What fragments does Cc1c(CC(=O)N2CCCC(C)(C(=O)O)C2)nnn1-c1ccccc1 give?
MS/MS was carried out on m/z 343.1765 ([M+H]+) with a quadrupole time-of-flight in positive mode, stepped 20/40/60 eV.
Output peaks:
{343.177, 1000} C18H23N4O3+; {315.171, 90}; {297.171, 88} C17H21N4O+; {172.076, 93}; {146.097, 84}; {144.081, 975}; {142.087, 358} C7H12NO2+; {98.097, 529} C6H12N+; {77.039, 42} C6H5+
